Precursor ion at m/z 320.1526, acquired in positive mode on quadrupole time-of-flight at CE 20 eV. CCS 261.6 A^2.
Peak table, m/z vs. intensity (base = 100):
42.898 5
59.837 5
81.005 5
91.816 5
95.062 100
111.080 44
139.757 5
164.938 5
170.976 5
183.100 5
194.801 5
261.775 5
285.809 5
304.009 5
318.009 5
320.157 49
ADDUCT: [M+H]+
NEUTRAL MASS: 319.1451
FORMULA: C17H22ClN3O
FRAGMENTS: 111.080 C7H11O+, 95.062 C5H7N2+
SMILES: Cn1cncc1CNCC1(c2ccc(Cl)cc2)CCOCC1
